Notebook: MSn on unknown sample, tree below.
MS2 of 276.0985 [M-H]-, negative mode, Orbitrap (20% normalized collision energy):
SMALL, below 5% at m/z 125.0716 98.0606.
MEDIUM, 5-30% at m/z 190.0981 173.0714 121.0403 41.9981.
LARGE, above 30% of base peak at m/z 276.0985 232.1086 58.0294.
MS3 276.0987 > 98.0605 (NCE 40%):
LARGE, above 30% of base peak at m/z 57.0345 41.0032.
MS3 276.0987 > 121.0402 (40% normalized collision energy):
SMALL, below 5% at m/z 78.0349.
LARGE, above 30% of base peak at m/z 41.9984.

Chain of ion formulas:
C13H14N3O4- -(C8H6N2O3)-> C5H8NO-
C13H14N3O4- -(C7H9NO3)-> C6H5N2O-
- Predicted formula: C13H15N3O4
- Compound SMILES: CC(=O)NC1CCN(C(=O)c2ccc(C(=O)O)nc2)C1
